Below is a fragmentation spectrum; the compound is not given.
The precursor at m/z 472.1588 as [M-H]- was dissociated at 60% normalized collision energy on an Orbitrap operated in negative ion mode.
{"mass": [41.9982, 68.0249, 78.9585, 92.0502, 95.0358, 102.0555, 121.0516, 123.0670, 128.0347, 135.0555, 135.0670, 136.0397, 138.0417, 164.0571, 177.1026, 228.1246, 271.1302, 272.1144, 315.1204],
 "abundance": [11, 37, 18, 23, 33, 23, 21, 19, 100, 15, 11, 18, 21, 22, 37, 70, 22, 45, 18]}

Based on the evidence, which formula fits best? C20H23N7O7
Top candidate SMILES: Nc1nc(=O)c2c([nH]1)NCC(CNc1ccc(C(=O)NC(CCC(=O)O)C(=O)O)cc1)N2C=O
What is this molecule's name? Calcium levofolinate
